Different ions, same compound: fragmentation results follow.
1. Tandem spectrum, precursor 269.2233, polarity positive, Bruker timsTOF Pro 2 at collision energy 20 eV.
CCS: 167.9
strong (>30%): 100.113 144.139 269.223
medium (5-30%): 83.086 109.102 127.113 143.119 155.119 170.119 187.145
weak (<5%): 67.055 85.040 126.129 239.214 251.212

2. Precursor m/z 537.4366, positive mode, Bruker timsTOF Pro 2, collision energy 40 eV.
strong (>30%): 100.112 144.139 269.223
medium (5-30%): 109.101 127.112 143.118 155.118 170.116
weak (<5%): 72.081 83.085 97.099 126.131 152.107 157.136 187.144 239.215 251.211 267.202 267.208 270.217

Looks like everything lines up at 268.2160 from 269.2233 as [M+H]+; 268.2147 from 537.4366 as [2M+H]+ neutral.
1. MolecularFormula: C15H28N2O2
2. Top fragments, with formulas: from the [M+H]+ precursor, 144.139 C8H18NO+; 143.119 C7H15N2O+; 127.113 C8H15O+; 109.102 C8H13+; 100.113 C6H14N+
3. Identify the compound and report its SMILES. CCC1(CNC(=O)NCC2CCOC2C(C)C)CC1
